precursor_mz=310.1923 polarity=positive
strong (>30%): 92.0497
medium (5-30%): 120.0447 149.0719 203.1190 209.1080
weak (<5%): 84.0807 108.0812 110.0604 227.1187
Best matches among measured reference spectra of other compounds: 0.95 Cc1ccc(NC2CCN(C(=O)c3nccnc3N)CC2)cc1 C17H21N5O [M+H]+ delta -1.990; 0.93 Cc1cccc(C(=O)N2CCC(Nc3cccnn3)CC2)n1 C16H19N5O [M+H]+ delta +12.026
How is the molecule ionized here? [M+H]+
Which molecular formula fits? C19H23N3O
What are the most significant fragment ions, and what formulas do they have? 203.1190 C12H15N2O+, 120.0447 C7H6NO+, 92.0497 C6H6N+
Double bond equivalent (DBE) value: 10
Annotated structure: c1ccc(C)cc1NC1CCN(C(=O)c2cccc(C)n2)CC1
Chemical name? N-(3-methylphenyl)-1-(6-methylpyridine-2-carbonyl)piperidin-4-amine
Instrument: Bruker timsTOF Pro 2
Energy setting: 40 eV
Collision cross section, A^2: 173.1
